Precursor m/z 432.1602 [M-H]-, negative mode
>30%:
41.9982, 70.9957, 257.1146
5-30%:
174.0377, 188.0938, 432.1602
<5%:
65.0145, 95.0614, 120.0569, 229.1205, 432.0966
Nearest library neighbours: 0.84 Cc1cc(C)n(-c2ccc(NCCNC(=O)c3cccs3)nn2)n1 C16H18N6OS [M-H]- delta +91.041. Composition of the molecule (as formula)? C22H23N7OS. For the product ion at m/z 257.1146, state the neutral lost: C10H9NS. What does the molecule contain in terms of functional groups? amide; benzene ring; pyrazole; thiazole; pyrimidine. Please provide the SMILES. Cc1cc(C)n(-c2cc(NCCNC(=O)c3sc(-c4ccccc4)nc3C)ncn2)n1. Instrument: Orbitrap ID-X, MSn scans merged into one pseudo-MS2. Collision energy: merged NCE 20/30/40/60.
